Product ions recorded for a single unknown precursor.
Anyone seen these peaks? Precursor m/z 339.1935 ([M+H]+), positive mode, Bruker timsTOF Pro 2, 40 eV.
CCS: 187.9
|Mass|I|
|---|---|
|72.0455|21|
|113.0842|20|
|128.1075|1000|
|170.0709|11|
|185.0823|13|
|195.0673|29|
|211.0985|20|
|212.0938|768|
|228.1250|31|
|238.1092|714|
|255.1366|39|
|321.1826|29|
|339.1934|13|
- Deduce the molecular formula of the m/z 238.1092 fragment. C13H12N5+
- Which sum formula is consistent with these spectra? C18H22N6O
- Best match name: 2,2-dimethyl-N-{2-[(9-phenyl-9H-purin-6-yl)amino]ethyl}propanamide
- Identify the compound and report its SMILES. CC(C)(C)C(=O)NCCNc1ncnc2c1ncn2-c1ccccc1
